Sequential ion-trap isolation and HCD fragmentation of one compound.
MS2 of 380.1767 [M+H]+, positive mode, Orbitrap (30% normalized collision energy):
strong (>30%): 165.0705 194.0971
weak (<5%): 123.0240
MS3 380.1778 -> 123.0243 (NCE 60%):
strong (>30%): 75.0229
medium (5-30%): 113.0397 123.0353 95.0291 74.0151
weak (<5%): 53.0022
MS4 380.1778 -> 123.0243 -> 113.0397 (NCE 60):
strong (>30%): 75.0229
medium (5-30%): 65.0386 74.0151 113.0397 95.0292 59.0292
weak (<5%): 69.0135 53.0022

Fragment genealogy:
C22H23FN3O2+ -(C15H19N3O)-> C7H4FO+
Which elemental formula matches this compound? C22H22FN3O2
Which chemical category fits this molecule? Carbonyl compounds
What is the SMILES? O=C(CCCN1CC=C(n2c(=O)[nH]c3ccccc32)CC1)c1ccc(F)cc1
What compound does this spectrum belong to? droperidol
